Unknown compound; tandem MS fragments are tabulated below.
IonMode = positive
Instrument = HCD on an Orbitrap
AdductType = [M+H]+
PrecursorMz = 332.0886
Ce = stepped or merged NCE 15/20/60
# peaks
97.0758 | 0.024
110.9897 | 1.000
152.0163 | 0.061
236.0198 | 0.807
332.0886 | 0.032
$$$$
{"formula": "C16H17N3OS2", "smiles": "Cc1cc(C)n(C(CNC(=O)c2cccs2)c2cccs2)n1"}
